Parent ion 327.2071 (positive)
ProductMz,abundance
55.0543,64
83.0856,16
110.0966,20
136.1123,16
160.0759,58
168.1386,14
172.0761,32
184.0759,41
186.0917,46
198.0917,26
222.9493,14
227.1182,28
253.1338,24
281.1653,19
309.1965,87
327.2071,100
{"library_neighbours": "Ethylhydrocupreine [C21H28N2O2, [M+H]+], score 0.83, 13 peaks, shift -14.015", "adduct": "[M+H]+", "formula": "C20H26N2O2", "fragments": "309.1965 C20H25N2O+, 160.0759 C10H10NO+, 55.0543 C4H7+", "class": "Cinchona alkaloids", "np_class": "Alkaloids / Tryptophan alkaloids", "groups": "alcohol, methoxy, tertiary amine, benzene ring, pyridine, piperidine", "smiles": "CCC1CN2CCC1CC2C(O)c1ccnc2ccc(OC)cc12", "name": "Hydroquinine", "instrument": "Orbitrap ID-X", "collision_energy": "45% (normalized)"}
